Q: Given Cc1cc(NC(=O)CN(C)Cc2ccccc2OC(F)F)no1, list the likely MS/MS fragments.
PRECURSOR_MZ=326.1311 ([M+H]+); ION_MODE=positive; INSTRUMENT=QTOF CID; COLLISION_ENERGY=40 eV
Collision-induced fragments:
mz | I | annotation
:--- | :--- | :---
83.0301 | 44 | 
91.0551 | 63 | 
107.0504 | 28 | 
109.0456 | 1000 | 
157.0469 | 577 | C8H7F2O+
200.0893 | 28 | C10H12F2NO+
